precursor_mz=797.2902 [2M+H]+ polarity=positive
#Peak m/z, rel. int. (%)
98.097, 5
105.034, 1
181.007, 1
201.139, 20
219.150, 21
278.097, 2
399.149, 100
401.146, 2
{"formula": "C20H22N4O3S", "name": "N-[(1-{1H-pyrrolo[2,3-b]pyridine-3-sulfonyl}piperidin-2-yl)methyl]benzamide", "smiles": "O=C(NCC1CCCCN1S(=O)(=O)c1c[nH]c2ncccc12)c1ccccc1", "instrument": "Bruker timsTOF Pro 2", "collision_energy": "40 eV", "ccs": "267.1"}
